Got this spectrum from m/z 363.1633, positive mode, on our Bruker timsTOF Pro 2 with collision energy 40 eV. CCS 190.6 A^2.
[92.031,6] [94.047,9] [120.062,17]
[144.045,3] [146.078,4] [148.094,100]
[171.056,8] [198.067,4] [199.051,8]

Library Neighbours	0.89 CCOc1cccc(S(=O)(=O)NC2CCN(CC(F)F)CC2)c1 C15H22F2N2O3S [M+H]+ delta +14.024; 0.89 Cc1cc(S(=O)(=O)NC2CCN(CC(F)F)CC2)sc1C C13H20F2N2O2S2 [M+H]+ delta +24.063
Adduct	[M+H]+
Candidate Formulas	C18H20F2N4O2 (+1.6 ppm), C10H19FN10O4 (-4.0 ppm), C14H27N4O3PS (+5.2 ppm), C11H25F3N6S2 (+7.2 ppm), C14H16F2N10 (+9.0 ppm); 79 CHNOPSFCl formulas within 10 ppm
Formula	C18H20F2N4O2
Smiles	O=C(NC1CCN(CC(F)F)CC1)c1cnc(Oc2ccccc2)cn1
